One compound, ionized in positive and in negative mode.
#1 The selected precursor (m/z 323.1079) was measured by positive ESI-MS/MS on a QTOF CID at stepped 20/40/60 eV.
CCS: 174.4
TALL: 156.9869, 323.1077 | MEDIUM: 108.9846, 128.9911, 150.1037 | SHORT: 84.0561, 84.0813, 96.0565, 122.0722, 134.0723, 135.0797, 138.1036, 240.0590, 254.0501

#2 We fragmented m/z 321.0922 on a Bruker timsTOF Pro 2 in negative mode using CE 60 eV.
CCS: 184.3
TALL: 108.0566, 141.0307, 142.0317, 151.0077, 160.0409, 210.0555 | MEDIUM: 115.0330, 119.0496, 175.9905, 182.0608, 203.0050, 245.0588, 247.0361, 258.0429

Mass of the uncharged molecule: 322.1006 from 323.1079 as [M+H]+, 322.0995 from 321.0922 as [M-H]-.
formula	C15H16ClFN4O
fragments	from the [M-H]- precursor, 258.0429 C13H9ClN3O-; 245.0588 C12H10ClN4-; 210.0555 C11H6N4O-; 175.9905 C9H3ClNO-; 108.0566 C5H6N3-
smiles	Cc1nc(C2CCCCN2C(=O)c2cc(Cl)ccc2F)n[nH]1
